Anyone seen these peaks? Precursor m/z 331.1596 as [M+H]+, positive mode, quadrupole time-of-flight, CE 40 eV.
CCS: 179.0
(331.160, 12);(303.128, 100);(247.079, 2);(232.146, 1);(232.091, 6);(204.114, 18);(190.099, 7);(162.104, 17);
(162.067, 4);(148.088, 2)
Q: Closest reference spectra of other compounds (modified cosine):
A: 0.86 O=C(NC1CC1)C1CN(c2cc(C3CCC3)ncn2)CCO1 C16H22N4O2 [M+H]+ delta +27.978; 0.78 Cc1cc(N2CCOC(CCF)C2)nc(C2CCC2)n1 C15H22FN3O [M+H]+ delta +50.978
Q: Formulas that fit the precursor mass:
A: C13H25ClF2N2O3 (+0.4 ppm), C17H22N4OS (+2.7 ppm), C11H22ClF3N6 (-7.1 ppm); 46 CHNOPSFCl formulas within 10 ppm
Q: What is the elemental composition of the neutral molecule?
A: C17H22N4OS
Q: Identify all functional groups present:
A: morpholine, thiazole, pyrimidine
Q: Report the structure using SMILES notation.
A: Cc1cc(N2CCOC(c3nc(C)cs3)C2)nc(C2CCC2)n1
